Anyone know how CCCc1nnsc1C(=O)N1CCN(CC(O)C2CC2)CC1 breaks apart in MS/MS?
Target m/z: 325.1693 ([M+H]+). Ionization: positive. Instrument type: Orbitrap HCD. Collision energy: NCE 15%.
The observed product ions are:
127.0212 (0.10)
151.1230 (0.18)
153.1387 (0.06)
168.0843 (0.09)
169.1337 (1.00)
196.0792 (0.09)
197.1286 (0.02)
237.1964 (0.03)
279.1530 (0.37)
297.1635 (0.32)
325.1694 (0.08)
